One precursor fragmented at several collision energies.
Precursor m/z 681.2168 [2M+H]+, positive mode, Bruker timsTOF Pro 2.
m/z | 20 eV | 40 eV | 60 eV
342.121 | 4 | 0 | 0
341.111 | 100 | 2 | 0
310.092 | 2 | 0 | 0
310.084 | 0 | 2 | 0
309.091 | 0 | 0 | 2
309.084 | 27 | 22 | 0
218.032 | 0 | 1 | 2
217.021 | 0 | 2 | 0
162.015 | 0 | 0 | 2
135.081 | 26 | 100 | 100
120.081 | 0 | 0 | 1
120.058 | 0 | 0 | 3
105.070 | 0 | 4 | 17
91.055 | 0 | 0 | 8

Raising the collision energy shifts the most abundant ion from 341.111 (C16H16F3N2O3+) to 135.081 (C9H11O+).
1. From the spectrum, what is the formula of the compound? C16H15F3N2O3
2. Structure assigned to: N-{[4-(methoxymethyl)phenyl]methyl}-6-oxo-5-(trifluoromethyl)-1,6-dihydropyridine-2-carboxamide
3. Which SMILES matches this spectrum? COCc1ccc(CNC(=O)c2ccc(C(F)(F)F)c(=O)[nH]2)cc1
